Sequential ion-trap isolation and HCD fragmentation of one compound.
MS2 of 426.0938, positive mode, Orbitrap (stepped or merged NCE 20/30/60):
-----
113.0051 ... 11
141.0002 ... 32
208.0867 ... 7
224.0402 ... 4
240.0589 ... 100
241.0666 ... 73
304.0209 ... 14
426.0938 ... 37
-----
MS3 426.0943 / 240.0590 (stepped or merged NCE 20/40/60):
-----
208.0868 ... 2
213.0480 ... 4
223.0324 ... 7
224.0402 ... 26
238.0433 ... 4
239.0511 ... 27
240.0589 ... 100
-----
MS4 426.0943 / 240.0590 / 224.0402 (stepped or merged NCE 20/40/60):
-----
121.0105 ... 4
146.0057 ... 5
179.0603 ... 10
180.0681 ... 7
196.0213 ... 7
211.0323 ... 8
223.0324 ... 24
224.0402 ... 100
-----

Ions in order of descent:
C21H20N3O3S2+, minus C8H10O3S gives C13H10N3S+, minus H2N gives C13H8N2S+
1. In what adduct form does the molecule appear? [M+H]+
2. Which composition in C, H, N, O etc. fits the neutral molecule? C21H19N3O3S2
3. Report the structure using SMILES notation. CCOc1ccccc1S(=O)(=O)Nc1cccc(-c2nc3cccnc3s2)c1C
